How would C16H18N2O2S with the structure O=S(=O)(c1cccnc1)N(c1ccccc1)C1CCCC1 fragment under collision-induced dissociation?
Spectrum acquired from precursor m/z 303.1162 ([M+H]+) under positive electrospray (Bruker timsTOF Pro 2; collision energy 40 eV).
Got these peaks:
strong (>30%): 79.0421 [C5H5N+] 93.0578 [C6H7N+] 160.1130 [C11H14N+]
medium (5-30%): 132.0814 [C9H10N+] 235.0547 [C11H11N2O2S+]
weak (<5%): 92.0496 [C6H6N+] 104.0502 [C7H6N+] 118.0660 [C8H8N+] 119.0736 [C8H9N+] 154.0655 171.0926
CCS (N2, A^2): 172.1
